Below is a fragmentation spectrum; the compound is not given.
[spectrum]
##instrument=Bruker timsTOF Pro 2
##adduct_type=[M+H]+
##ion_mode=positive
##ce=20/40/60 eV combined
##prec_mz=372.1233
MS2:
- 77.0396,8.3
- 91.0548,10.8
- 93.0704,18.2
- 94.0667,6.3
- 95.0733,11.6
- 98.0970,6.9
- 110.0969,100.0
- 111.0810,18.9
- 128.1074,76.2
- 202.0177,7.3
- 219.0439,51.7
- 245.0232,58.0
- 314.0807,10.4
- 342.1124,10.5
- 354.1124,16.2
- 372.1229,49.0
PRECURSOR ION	C18H19ClN5O2+
DIAGNOSTIC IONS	77.0396 = phenyl
FORMULA	C18H18ClN5O2
RDBE	12
GROUPS	nitrile; urea; benzene ring; pyrazole; aryl chloride
SMILES	CC1(C)OCC2CC21NC(=O)Nc1ccn(-c2ccc(Cl)cc2C#N)n1
NAME	1-[1-(4-chloro-2-cyanophenyl)-1H-pyrazol-3-yl]-3-{2,2-dimethyl-3-oxabicyclo[3.1.0]hexan-1-yl}urea
